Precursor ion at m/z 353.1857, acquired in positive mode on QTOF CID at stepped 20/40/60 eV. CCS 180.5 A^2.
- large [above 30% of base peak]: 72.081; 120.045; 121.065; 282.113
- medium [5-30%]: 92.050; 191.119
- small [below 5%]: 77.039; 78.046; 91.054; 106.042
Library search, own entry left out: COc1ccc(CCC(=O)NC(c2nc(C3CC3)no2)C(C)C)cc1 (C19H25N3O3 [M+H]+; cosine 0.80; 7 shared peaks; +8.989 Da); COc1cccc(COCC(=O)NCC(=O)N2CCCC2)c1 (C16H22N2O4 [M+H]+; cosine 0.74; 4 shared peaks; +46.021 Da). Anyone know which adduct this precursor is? [M+H]+. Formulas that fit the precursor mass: C21H24N2O3 (-0.8 ppm), C17H28F3O2P (+1.5 ppm), C13H25FN4O6 (+7.4 ppm); 48 CHNOPSFCl formulas within 10 ppm. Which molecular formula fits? C21H24N2O3. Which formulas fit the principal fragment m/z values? 282.113 C17H16NO3+; 121.065 C8H9O+; 72.081 C4H10N+. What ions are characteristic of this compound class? 121.065 = methoxybenzyl; 91.054 = benzyl/tropylium; 77.039 = phenyl. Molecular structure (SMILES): COc1ccc(CCC(=O)Nc2ccccc2C(=O)N2CCCC2)cc1. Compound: 3-(4-methoxyphenyl)-N-[2-(pyrrolidine-1-carbonyl)phenyl]propanamide.
